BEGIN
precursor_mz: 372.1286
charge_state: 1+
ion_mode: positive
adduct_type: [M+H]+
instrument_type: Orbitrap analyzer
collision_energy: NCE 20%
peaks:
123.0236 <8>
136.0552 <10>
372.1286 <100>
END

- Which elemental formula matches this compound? C18H18FN5OS
- Structural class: Benzene and substituted derivatives / Benzoic acids and derivatives
- Structural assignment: CC(C)Nc1cc(-c2csc(N(C)C(=O)c3ccc(F)cc3)n2)ncn1
- Substance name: FITM
